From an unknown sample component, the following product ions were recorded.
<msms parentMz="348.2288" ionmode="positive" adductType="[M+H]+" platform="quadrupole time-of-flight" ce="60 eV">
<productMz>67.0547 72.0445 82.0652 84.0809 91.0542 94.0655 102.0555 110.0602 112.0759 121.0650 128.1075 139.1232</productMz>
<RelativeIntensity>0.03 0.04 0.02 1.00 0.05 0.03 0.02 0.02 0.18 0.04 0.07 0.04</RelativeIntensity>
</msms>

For [M+H]+ the neutral molecule weighs 348.2288 - 1.0073 = 347.2215.
Elemental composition C19H29N3O3 (+1.8 ppm, RDBE 7), picked from 20 formulas within 10 ppm.
Candidate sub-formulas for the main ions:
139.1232 C8H15N2+, loss of C11H15NO3
128.1075 C7H14NO+, loss of C12H16N2O2
121.0650 C8H9O+, loss of C11H21N3O2
112.0759 C6H10NO+, loss of C13H20N2O2
91.0542 C7H7+, loss of C12H23N3O3
84.0809 C5H10N+, loss of C14H20N2O3; tetrahydropyridinium (piperidine type)
72.0445 C3H6NO+, loss of C16H24N2O2
Cleaved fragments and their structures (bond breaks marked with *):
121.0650 *COc1cccc(C)c1
91.0542 *c1cccc(C)c1
84.0809 *C1CCCN(*)C1
72.0445 *C(=O)NCC
Pretty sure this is Cc1cccc(OCC(C)NC(=O)N2CCCC(C(=O)NCC)C2)c1 - formula checks out as C19H29N3O3.
